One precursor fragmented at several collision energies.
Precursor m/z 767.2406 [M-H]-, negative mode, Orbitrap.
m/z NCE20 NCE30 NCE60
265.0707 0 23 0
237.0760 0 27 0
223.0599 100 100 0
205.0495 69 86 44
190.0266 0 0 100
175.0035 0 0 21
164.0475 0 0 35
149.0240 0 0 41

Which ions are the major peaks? 265.0707 C13H13O6-, 237.0760 C12H13O5-, 205.0495 C11H9O4-, 190.0266 C10H6O4-, 164.0475 C9H8O3-, 149.0240 C8H5O3-
What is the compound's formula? C35H44O19
Which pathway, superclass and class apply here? Shikimates and Phenylpropanoids; Lignans
Connectivity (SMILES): OC1C(OC2(CO)OC(CO)C(O)C2OC(=O)C=Cc2cc(OC)c(OC)c(OC)c2)OC(COC(=O)C=Cc2cc(OC)c(O)c(OC)c2)C(O)C1O
Exam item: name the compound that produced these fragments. Tenuifoliside C
